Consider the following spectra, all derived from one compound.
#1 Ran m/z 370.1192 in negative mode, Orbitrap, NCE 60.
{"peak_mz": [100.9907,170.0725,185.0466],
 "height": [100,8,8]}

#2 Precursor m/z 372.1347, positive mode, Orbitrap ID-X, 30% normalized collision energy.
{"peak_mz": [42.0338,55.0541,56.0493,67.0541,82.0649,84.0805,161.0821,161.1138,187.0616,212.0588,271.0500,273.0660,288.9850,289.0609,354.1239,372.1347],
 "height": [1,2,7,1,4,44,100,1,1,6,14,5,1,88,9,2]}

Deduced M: 371.1265 from 370.1192 as [M-H]-; 371.1274 from 372.1347 as [M+H]+.
Empirical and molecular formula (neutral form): C17H18ClN7O
Top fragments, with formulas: from the [M-H]- precursor, 185.0466 C9H5N4O-; 100.9907 C3H2ClN2-
Structure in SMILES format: O=C(Nc1cn[nH]c1-c1ccccn1)c1nn(C2CCNCC2)cc1Cl
